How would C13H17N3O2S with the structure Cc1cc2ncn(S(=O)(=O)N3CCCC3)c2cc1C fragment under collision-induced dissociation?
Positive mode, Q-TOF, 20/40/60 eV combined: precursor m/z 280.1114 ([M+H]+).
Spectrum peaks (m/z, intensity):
         mz  I(rel) (%)
    131.061          26
    134.027          76
    145.076          22
    146.084          24
    147.091          14
    201.126           5
    216.150          11
    280.112         100
